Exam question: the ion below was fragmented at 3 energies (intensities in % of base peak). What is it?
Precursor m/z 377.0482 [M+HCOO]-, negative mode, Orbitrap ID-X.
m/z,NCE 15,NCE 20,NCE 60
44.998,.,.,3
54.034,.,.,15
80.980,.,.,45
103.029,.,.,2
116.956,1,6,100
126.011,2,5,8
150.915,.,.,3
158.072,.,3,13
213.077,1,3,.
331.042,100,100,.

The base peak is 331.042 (C15H12ClN4OS-) when the collision energy is low and 116.956 (C4H2ClS-) when it is high.
FRAGMENTS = 331.042 C15H12ClN4OS-; 158.072 C9H8N3-; 116.956 C4H2ClS-; 80.980 C4HS-
FORMULA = C15H13ClN4OS
SMILES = Cn1nc(-c2ccncc2)cc1CNC(=O)c1ccc(Cl)s1
